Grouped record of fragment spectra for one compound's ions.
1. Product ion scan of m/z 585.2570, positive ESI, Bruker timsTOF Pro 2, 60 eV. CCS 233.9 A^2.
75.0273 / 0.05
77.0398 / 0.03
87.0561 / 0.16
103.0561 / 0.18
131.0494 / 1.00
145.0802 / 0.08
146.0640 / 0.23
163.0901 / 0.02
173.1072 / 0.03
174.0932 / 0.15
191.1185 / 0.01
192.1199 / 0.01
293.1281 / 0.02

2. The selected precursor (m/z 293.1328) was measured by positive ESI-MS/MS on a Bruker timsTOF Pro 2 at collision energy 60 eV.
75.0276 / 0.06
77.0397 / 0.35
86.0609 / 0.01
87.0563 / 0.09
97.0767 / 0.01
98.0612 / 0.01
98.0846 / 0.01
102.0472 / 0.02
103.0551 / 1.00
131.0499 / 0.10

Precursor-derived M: 292.1249 from 585.2570 as [2M+H]+, 292.1255 from 293.1328 as [M+H]+.
What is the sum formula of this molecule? C15H20N2O2S. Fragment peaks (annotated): from the [2M+H]+ precursor, 174.0932 C8H16NOS+; 146.0640 C6H12NOS+; 145.0802 C6H13N2S+; 131.0494 C9H7O+; 87.0561 C3H7N2O+. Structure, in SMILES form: CSC(C)C(=O)N1CCNC(=O)CC1c1ccccc1.
